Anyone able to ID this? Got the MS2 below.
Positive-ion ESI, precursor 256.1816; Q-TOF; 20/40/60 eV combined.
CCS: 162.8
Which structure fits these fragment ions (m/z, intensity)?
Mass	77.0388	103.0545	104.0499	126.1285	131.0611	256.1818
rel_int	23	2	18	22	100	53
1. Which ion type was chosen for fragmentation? [M+H]+
2. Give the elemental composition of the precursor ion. C16H22N3+
3. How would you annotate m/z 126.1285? C8H16N+
4. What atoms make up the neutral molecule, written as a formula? C16H21N3
5. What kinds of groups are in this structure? tertiary amine; benzene ring; piperidine; pyrazole
6. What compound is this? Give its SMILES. c1ccc2c(CN3CCC4(CCC4)CC3)n[nH]c2c1
